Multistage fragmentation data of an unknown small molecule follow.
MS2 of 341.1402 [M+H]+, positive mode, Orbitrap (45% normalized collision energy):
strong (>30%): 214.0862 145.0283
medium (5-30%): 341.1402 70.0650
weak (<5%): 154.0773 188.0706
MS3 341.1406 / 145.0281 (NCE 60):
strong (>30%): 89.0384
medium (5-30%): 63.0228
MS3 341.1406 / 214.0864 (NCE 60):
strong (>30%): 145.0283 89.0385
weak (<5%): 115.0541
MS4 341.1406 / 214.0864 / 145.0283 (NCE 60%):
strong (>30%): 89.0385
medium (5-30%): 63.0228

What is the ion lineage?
C18H18FN4O2+, minus C9H13FN4 gives C9H5O2+
C18H18FN4O2+, minus C5H6FN3 gives C13H12NO2+, minus C4H7N gives C9H5O2+
Candidate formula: C18H17FN4O2. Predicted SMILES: Cc1ncnc(N2CCN(C(=O)c3cc4ccccc4o3)CC2)c1F.
